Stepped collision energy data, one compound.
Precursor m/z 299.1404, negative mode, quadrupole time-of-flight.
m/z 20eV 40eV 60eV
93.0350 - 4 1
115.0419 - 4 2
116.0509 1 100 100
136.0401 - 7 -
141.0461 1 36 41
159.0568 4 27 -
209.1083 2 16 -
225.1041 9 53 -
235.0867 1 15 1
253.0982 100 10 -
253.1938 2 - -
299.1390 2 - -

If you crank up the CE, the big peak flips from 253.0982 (C15H13N2O2-) to 116.0509 (C8H6N-).
- Which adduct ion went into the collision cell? [M-H]-
- Peak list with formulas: 253.0982 C15H13N2O2-; 235.0867 C15H11N2O-; 225.1041 C14H13N2O-; 209.1083 C14H13N2-; 159.0568 C9H7N2O-; 141.0461 C9H5N2-; 116.0509 C8H6N-
- Best-fit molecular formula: C17H20N2O3
- Propose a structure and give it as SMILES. CCOC(=O)C1(NC(=O)c2cc3ccccc3[nH]2)CCCC1
- Record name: ethyl 1-(1H-indole-2-amido)cyclopentane-1-carboxylate
